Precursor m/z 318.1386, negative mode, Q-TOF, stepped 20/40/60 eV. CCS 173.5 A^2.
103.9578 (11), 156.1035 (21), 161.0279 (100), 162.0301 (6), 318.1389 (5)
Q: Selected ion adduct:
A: [M-H]-
Q: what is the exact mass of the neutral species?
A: 319.1453
Q: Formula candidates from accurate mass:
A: C14H25NO5S (+1.7 ppm), C11H23F2NO7 (+5.1 ppm), C13H26N3O2PS (-7.7 ppm), C9H23F2N5O3S (-9.7 ppm); 33 CHNOPSFCl formulas within 10 ppm
Q: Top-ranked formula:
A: C14H25NO5S
Q: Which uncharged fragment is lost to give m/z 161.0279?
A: C8H15NO2
Q: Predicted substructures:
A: carboxylic acid, amide, sulfone, piperidine
Q: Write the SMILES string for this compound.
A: CC(C)(C)S(=O)(=O)CC(=O)N1CCCC(CCC(=O)O)C1
